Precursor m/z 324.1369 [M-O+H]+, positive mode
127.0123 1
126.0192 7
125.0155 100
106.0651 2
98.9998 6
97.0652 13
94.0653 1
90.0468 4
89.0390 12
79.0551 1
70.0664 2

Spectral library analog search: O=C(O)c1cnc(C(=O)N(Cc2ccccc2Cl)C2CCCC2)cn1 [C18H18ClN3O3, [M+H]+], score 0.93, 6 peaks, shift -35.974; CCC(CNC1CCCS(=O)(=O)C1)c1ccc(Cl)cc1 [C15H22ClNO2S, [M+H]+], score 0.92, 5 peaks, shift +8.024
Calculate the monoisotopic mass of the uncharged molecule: 339.1237
Possible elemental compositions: C17H22ClNO4 (+2.4 ppm), C12H23Cl2N5O2 (+4.9 ppm), C13H26NO5PS (-7.1 ppm), C10H18F5N3O4 (+8.2 ppm); 59 CHNOPSFCl formulas within 10 ppm
Empirical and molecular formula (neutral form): C17H22ClNO4
Looking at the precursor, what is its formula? C17H23ClNO3+
Are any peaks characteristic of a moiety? 125.0155 = chlorobenzyl
Elucidated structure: CC(C)C(NC(=O)C1CC(C)C(C(=O)O)O1)c1ccc(Cl)cc1
Which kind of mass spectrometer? Bruker timsTOF Pro 2
Which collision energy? 60 eV
CCS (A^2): 174.2
